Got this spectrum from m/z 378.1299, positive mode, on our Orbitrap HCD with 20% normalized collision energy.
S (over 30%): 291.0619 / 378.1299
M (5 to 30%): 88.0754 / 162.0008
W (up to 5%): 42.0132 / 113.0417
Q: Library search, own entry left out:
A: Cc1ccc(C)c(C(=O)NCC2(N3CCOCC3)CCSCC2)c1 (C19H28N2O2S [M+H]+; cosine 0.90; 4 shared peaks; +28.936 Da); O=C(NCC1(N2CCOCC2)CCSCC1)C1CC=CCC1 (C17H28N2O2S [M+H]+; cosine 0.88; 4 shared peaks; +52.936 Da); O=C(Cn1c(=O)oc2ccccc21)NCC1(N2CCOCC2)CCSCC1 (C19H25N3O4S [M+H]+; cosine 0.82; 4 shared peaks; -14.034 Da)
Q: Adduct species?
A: [M+H]+
Q: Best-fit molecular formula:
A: C18H23N3O2S2
Q: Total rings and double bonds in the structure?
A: 9
Q: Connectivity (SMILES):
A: O=C(NCC1(N2CCOCC2)CCSCC1)c1ccc2ncsc2c1
